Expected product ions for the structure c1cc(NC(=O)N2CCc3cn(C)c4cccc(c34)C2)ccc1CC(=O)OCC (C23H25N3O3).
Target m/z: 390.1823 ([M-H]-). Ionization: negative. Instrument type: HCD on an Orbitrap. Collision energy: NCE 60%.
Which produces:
Tall: 161.0348 [C8H5N2O2-] | Medium: 41.9980 [CNO-], 118.0292 [C7H4NO-], 213.1023 [C13H13N2O-], 257.0919, 390.1819 [C23H24N3O3-]
